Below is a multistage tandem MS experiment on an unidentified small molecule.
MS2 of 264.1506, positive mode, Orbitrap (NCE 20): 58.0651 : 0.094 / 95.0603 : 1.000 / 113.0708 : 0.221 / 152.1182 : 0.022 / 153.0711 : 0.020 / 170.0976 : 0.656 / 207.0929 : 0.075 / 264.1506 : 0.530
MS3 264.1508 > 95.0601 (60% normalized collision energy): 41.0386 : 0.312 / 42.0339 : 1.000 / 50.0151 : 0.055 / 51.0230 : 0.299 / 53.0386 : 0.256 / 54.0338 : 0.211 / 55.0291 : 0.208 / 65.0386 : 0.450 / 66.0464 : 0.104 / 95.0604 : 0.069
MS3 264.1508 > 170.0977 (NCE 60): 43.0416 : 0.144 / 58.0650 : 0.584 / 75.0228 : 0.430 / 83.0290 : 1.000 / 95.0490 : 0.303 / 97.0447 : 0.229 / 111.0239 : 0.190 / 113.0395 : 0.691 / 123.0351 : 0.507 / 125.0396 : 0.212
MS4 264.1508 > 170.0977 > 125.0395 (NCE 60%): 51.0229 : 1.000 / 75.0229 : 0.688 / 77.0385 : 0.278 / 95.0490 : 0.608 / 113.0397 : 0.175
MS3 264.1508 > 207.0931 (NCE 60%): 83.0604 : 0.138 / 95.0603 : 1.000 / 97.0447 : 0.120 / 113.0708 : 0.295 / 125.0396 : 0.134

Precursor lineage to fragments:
C14H19FN3O+ -(C9H12FNO)-> C5H7N2+
C14H19FN3O+ -(C5H6N2)-> C9H13FNO+ -(C2H7N)-> C7H6FO+
Ionized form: [M+H]+
Formula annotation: C14H18FN3O
SMILES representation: Cc1cc(CNC(C)COc2ccc(F)cc2)n[nH]1
